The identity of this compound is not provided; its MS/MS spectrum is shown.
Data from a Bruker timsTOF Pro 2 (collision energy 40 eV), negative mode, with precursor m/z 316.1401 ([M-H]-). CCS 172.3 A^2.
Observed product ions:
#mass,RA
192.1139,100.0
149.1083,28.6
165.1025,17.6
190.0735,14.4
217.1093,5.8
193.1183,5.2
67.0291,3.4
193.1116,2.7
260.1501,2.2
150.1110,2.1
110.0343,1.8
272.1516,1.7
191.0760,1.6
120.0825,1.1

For [M-H]- the neutral molecule weighs 316.1401 + 1.0073 = 317.1474.
32 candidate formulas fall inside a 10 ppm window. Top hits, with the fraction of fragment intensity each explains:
C9H20N9O2P -1.2 ppm, 99%
C13H18F3N5O +3.3 ppm, 95%
C15H19N5O3 -4.5 ppm, 100%
C13H24N3O4P -9.7 ppm, 98%
Looks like C15H19N5O3 is the answer: fragments fit, -4.5 ppm, RDBE 9.
Peak-by-peak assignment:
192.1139 C10H14N3O-, loss of C5H4N2O2
190.0735 C8H8N5O-, loss of C7H10O2
165.1025 C9H13N2O-, loss of C6H5N3O2
149.1083 C9H13N2-, loss of C6H5N3O3
67.0291 C3H3N2-, loss of C12H15N3O3
The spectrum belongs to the C15H19N5O3 compound O=C(O)Cn1ccc(NC(=O)c2cnn(C3CCCCC3)c2)n1.
Other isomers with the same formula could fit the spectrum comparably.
